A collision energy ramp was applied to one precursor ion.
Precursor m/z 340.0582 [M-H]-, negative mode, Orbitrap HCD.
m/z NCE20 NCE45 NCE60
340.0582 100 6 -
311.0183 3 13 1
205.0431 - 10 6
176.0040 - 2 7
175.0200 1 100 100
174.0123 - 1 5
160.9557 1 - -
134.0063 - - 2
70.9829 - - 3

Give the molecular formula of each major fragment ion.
311.0183 C15H9N3OS2-
Give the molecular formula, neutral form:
C17H15N3OS2
Any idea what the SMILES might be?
CCSc1ccc(C(=O)Nc2nc(-c3cccnc3)cs2)cc1
